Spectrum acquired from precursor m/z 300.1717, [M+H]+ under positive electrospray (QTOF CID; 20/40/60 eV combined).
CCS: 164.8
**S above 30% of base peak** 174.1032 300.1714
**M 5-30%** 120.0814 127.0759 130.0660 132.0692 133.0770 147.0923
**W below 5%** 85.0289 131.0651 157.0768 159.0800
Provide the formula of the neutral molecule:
C17H21N3O2
Looking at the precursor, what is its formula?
C17H22N3O2+
Structure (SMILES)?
Cc1ccccc1-n1nccc1NC(=O)CCC1CCCO1
